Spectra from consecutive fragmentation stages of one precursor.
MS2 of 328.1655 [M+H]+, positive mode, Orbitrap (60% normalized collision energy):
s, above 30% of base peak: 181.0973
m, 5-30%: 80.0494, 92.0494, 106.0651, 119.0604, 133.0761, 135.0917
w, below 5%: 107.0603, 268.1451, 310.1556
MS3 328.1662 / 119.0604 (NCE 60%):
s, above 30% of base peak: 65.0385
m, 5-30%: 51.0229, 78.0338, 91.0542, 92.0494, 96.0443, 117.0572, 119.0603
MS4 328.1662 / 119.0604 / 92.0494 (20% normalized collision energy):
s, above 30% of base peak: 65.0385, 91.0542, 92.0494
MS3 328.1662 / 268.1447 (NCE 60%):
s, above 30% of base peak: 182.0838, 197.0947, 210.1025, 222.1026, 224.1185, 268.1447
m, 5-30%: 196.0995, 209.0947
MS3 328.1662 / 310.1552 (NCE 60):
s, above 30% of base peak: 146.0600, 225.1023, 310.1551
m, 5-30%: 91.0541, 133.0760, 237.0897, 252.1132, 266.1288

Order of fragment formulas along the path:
C18H22N3O3+, minus C11H15NO3 gives C7H7N2+, minus CHN gives C6H6N+
C18H22N3O3+, minus C2H4O2 gives C16H18N3O+
C18H22N3O3+, minus H2O gives C18H20N3O2+
Q: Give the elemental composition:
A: C18H21N3O3
Q: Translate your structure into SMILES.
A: COc1ccc(C)cc1NC(=O)c1cc(N2CCOCC2)ccn1
